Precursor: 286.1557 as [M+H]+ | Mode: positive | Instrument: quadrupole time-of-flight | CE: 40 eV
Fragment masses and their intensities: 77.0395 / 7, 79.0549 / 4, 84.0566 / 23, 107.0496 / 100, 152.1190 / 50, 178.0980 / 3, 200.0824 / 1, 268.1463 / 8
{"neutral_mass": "285.1477", "precursor_ion": "C16H20N3O2+", "fragments": "268.1463 C16H18N3O+, 152.1190 C8H14N3+, 107.0496 C7H7O+, 84.0566 C3H6N3+, 77.0395 C6H5+", "neutral_losses": "H2O (water) to 268.1463", "diagnostic_ions": "77.0395 = phenyl", "formula": "C16H19N3O2", "smiles": "O=C(Cc1cccc(O)c1)Nc1cc(C2CCCC2)[nH]n1"}
